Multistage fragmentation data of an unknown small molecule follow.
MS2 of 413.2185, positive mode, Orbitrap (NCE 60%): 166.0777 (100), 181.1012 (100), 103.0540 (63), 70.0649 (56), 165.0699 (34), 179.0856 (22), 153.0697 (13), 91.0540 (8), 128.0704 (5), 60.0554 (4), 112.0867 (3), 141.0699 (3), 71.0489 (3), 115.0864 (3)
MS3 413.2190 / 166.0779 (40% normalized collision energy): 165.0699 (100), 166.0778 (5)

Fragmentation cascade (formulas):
C22H29N4O4+, minus C9H19N4O4 gives C13H10+
1. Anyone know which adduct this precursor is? [M+H]+
2. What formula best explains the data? C22H28N4O4
3. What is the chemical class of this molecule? Benzenoids > Benzene and substituted derivatives > Diphenylmethanes
4. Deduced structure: NC(N)=NCCCC(NC(=O)COCC(c1ccccc1)c1ccccc1)C(=O)O
